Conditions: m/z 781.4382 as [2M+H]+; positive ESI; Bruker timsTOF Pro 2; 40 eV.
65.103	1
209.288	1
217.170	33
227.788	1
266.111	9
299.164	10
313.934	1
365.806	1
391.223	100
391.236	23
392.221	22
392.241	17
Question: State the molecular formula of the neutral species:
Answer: C22H26N6O
Question: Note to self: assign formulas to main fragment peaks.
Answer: 391.223 C22H27N6O+, 299.164 C15H19N6O+, 217.170 C14H21N2+
Question: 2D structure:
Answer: Cc1nc2ccc(NC(=O)N3CCC4(CCN(Cc5ccccc5)C4)C3)cn2n1
